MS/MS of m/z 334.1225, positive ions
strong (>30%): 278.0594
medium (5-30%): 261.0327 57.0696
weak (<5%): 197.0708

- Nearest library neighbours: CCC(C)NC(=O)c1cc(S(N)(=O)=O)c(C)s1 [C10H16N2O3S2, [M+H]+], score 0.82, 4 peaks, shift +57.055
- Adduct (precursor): [M+H]+
- Candidate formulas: C14H13F2N7O (+0.8 ppm), C9H25ClN5O2PS (-0.9 ppm), C16H19N3O3S (+1.5 ppm), C15H24ClNO3S (-4.0 ppm); 34 CHNOPSFCl formulas within 5 ppm
- what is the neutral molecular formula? C16H19N3O3S
- What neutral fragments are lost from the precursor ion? C4H8 (butene) to 278.0594
- Which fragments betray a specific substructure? 57.0696 = butyl cation
- Common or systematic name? N-[4-(tert-butylsulfamoyl)phenyl]pyridine-4-carboxamide
- Deduced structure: CC(C)(C)NS(=O)(=O)c1ccc(NC(=O)c2ccncc2)cc1
- Which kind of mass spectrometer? Orbitrap ID-X
- CE: 20% (normalized)
